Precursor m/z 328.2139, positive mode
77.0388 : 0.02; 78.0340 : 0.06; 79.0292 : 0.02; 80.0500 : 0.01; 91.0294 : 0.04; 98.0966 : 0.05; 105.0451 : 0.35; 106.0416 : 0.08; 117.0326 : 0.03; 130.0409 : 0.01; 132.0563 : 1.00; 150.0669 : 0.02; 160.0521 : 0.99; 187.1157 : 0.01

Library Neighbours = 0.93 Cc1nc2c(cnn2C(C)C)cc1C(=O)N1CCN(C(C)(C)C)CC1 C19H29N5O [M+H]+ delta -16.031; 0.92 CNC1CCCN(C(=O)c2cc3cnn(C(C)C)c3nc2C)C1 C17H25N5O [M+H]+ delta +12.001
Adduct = [M+H]+
Formula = C18H25N5O
Precursor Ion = C18H26N5O+
Smiles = Cc1[nH]nc2ncc(C(=O)N3CCC(CN4CCCC4)CC3)cc12
Instrument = Bruker timsTOF Pro 2
Collision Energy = 60 eV
Ccs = 182.6
